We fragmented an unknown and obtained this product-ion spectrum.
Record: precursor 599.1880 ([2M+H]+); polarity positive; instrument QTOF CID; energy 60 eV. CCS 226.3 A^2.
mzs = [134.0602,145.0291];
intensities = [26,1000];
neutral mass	299.0906
precursor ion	C30H27N6O8+
fragments	145.0291 C9H5O2+
formula	C15H13N3O4
rdbe	11
groups	amide, benzene ring, morpholine, furan
smiles	O=C(c1coc2ccccc12)N1CCOCC1c1ncon1
